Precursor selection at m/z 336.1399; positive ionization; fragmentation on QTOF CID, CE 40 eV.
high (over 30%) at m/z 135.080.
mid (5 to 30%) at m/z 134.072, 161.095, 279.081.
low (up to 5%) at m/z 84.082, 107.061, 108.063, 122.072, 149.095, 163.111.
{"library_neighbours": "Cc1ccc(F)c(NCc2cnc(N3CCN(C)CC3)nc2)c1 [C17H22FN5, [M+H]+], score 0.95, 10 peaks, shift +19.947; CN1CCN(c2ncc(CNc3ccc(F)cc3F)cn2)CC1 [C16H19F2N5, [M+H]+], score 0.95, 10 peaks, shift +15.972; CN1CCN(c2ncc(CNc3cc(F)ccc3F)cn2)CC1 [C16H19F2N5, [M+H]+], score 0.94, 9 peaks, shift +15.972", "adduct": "[M+H]+", "neutral_mass": "335.1313", "candidate_formulas": "C13H19F6NO2 (+1.9 ppm), C16H19ClFN5 (+3.9 ppm), C16H21N3O3S (+6.7 ppm), C19H17F4N (+8.7 ppm), C16H16F3N5 (-9.4 ppm); 57 CHNOPSFCl formulas within 10 ppm", "formula": "C16H19ClFN5", "precursor_ion": "C16H20ClFN5+", "smiles": "c1(Cl)ccc(NCc2cnc(N3CCN(C)CC3)nc2)cc1F"}
